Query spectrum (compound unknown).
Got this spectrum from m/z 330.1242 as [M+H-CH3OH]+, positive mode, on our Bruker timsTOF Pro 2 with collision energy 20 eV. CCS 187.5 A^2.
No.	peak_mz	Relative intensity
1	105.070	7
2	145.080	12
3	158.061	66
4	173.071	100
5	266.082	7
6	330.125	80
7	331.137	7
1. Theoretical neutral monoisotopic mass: 361.1426
2. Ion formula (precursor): C20H16N3O2+
3. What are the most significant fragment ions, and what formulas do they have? 173.071 C10H9N2O+, 158.061 C10H8NO+
4. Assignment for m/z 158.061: C10H8NO+
5. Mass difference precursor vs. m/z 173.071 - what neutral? C10H7NO
6. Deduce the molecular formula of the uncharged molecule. C21H19N3O3
7. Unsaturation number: 14
8. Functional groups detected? amide; methoxy; nitrile; benzene ring
9. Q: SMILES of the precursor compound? COCCN(C(=O)c1cc(-c2ccc(C)cc2)no1)c1ccc(C#N)cc1
